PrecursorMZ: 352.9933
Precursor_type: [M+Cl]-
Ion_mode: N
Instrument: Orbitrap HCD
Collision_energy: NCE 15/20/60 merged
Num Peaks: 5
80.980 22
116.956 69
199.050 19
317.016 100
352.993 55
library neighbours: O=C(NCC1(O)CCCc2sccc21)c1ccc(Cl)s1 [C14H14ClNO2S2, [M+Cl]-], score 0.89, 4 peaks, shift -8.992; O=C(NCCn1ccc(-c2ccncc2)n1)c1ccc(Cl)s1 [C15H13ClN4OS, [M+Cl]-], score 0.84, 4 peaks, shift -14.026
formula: C15H11ClN2O2S
smiles: O=C(NCc1cncc(-c2ccoc2)c1)c1ccc(Cl)s1
